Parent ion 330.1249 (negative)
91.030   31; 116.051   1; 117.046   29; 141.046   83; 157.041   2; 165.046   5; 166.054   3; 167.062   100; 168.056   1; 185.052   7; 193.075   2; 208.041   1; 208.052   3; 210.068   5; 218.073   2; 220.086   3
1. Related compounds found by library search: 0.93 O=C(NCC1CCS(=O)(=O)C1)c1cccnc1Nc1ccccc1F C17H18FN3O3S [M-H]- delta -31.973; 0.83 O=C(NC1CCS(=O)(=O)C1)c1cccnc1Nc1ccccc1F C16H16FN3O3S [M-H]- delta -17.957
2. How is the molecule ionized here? [M-H]-
3. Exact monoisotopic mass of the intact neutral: 331.1332
4. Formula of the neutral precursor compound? C17H18FN3O3
5. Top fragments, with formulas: 185.052 C11H6FN2-, 167.062 C11H7N2-, 141.046 C9H5N2-, 117.046 C7H5N2-, 91.030 C5H3N2-
6. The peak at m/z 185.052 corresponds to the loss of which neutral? C6H11NO3
7. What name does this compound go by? N-[(1,4-dioxan-2-yl)methyl]-2-[(2-fluorophenyl)amino]pyridine-3-carboxamide
8. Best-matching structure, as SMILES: O=C(NCC1COCCO1)c1cccnc1Nc1ccccc1F
9. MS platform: Bruker timsTOF Pro 2
10. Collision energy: 60 eV
11. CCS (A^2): 178.5
